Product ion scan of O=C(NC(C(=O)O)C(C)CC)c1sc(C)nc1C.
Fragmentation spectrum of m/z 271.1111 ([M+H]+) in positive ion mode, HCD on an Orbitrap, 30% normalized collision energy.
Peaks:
strong (>30%): 225.1051
medium (5-30%): 86.0960 114.0368 140.0161 271.1106
